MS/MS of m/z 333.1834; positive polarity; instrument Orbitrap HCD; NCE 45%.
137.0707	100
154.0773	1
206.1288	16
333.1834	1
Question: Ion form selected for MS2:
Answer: [M+H]+
Question: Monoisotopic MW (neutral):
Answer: 332.1761
Question: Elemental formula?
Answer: C16H21FN6O
Question: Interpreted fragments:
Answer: 206.1288 C11H16N3O+, 137.0707 C7H9N2O+
Question: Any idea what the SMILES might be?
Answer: Cc1ncnc(N2CCN(C(=O)c3c(C)nn(C)c3C)CC2)c1F
